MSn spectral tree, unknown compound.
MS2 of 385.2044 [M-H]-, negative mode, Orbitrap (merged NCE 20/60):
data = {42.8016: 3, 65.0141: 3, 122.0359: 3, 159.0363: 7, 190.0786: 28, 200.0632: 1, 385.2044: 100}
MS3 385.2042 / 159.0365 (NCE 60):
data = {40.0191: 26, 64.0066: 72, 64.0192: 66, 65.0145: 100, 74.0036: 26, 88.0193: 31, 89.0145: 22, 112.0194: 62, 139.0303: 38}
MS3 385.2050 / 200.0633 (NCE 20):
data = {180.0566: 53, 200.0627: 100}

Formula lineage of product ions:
C21H26FN4O2-, minus C12H22N2O2 gives C9H4FN2-
C21H26FN4O2-, minus C10H19NO2 gives C11H7FN3-
Which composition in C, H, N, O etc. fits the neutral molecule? C21H27FN4O2. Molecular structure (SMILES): Cc1cc(NC(=O)CNC2CCCC23CCOCC3)n(-c2ccc(F)cc2)n1.
